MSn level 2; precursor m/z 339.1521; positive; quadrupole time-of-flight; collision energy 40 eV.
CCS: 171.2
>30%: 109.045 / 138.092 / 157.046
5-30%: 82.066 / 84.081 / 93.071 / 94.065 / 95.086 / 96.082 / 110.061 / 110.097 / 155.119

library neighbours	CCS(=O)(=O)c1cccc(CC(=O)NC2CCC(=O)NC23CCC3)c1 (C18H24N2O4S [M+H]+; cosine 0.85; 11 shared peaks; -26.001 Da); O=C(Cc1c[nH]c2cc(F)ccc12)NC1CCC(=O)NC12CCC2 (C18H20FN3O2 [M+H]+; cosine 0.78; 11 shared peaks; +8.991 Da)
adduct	[M+H]+
formula	C17H20F2N2O3
fragments	157.046 C8H7F2O+, 138.092 C8H12NO+, 110.097 C7H12N+, 109.045 C7H6F+, 82.066 C5H8N+
smiles	O=C(Cc1ccccc1OC(F)F)NC1CCC(=O)NC12CCC2
